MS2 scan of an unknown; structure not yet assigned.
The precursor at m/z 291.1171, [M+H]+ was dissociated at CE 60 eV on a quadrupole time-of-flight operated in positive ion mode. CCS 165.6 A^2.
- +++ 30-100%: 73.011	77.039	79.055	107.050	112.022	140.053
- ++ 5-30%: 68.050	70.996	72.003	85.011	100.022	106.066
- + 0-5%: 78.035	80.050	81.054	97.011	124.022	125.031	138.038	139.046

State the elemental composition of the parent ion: C15H19N2O2S+. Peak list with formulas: 140.053 C7H10NS+; 112.022 C5H6NS+; 107.050 C7H7O+; 106.066 C7H8N+; 100.022 C4H6NS+; 79.055 C6H7+; 77.039 C6H5+; 68.050 C4H6N+. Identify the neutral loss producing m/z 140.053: C8H9NO2. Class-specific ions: 77.039 = phenyl. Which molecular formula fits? C15H18N2O2S. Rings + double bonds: 8. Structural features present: amide; phenol; benzene ring; thiazole. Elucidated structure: CCC(NC(=O)Cc1ccccc1O)c1ncc(C)s1.
